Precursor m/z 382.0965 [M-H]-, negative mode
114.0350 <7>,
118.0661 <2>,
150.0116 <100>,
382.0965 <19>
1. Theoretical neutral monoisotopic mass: 383.1037
2. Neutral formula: C20H18ClN3O3
3. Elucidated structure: CC(NC(=O)c1cc2cc(Cl)ccc2[nH]1)c1cccc(N2CCOC2=O)c1
4. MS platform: Orbitrap ID-X, MSn scans merged into one pseudo-MS2
5. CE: NCE 20/40/45/60 merged
